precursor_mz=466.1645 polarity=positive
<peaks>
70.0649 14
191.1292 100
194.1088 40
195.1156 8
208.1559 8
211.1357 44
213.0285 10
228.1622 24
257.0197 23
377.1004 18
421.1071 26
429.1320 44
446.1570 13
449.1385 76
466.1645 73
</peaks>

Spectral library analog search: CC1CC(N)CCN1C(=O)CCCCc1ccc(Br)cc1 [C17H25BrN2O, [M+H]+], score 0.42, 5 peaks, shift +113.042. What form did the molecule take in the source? [M+H]+. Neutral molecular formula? C20H22F3N7OS. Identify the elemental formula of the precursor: C20H23F3N7OS+. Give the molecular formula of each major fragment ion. 449.1385 C20H20F3N6OS+, 429.1320 C20H19F2N6OS+, 211.1357 C10H16FN4+, 194.1088 C10H13FN3+, 191.1292 C10H15N4+. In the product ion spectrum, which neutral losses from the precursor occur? H3N (ammonia) to 449.1385. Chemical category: Thiazoles. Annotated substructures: amide; primary amine; benzene ring; pyrazole; thiazole; aryl fluoride. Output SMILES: Cn1ncc(NC(=O)c2nc(-c3c(F)cccc3F)sc2N)c1N1CCC(N)C(F)CC1. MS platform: Orbitrap ID-X. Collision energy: 20% (normalized).
